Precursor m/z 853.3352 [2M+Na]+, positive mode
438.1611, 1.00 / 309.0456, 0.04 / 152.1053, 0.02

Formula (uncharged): C19H24F3N3O4. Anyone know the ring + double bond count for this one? 8. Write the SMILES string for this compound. CCOC1CC(N(C)C(=O)NC2CCN(c3cccc(OC(F)(F)F)c3)C2=O)C1. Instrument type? Bruker timsTOF Pro 2. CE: 40 eV. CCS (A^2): 275.4.
